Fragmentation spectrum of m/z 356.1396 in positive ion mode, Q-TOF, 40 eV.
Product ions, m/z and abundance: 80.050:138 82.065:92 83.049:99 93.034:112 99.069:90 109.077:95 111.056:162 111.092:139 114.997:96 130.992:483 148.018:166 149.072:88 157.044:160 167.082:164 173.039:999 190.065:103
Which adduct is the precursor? [M+H]+. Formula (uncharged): C14H21N5O4S. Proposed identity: N-{[(2R,5S)-5-(3-methyl-1,2,4-oxadiazol-5-yl)oxolan-2-yl]methyl}-1-(propan-2-yl)-1H-imidazole-4-sulfonamide. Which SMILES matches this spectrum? Cc1noc(C2CCC(CNS(=O)(=O)c3cn(C(C)C)cn3)O2)n1.
